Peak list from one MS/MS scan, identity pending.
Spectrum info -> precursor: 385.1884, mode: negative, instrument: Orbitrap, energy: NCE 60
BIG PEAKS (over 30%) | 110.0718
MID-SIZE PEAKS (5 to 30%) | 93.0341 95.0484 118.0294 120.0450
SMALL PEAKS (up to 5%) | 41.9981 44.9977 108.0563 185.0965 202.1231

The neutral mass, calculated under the [M+HCOO]- assumption, is 385.1884 - 44.9982 = 340.1902 Da.
19 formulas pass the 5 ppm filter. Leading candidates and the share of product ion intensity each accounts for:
C19H24N4O2 +0.8 ppm, 100%
C12H24N10S -1.2 ppm, 100%
C16H25FN4O3 -2.6 ppm, 100%
C14H25ClN8 +3.3 ppm, 100%
Fragment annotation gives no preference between C19H24N4O2 and C12H24N10S; C19H24N4O2 is the formula (+0.8 ppm, RDBE 10).
Formulas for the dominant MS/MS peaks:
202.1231 C13H16NO-, loss of C7H9N3O3
185.0965 C13H13O-, loss of C7H12N4O3
120.0450 C7H6NO-, loss of C13H19N3O3
118.0294 C7H4NO-, loss of C13H21N3O3
110.0718 C5H8N3-, loss of C15H17NO4
108.0563 C5H6N3-, loss of C15H19NO4
95.0484 C4H5N3-, loss of C16H20NO4
93.0341 C6H5O-, loss of C14H20N4O3
Bond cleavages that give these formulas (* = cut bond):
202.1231 *NC1CC2(CCCC2)Oc2ccccc21
185.0965 *C1CC2(CCCC2)Oc2ccccc21
110.0718 *Nc1cc(C)nn1C
108.0563 *Nc1cc(C)nn1C
Annotated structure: 1-{3,4-dihydrospiro[1-benzopyran-2,1'-cyclopentan]-4-yl}-3-(1,3-dimethyl-1H-pyrazol-5-yl)urea (C19H24N4O2), Cc1cc(NC(=O)NC2CC3(CCCC3)Oc3ccccc32)n(C)n1
